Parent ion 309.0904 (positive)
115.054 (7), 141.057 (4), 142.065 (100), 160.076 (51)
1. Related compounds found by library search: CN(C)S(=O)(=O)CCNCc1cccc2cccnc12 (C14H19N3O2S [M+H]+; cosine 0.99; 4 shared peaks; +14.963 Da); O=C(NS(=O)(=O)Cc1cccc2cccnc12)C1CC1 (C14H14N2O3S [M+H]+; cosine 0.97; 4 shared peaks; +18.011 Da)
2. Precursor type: [M+H]+
3. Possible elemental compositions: C14H16N2O4S (+0.1 ppm), C22H12O2 (-2.0 ppm), C13H14FN4O2P (-2.3 ppm); 34 CHNOPSFCl formulas within 5 ppm
4. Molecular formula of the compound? C14H16N2O4S
5. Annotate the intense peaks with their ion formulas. 142.065 C10H8N+
6. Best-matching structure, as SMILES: CC(C(=O)O)N(C)S(=O)(=O)Cc1cccc2cccnc12
7. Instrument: Orbitrap ID-X
8. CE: 60% (normalized)
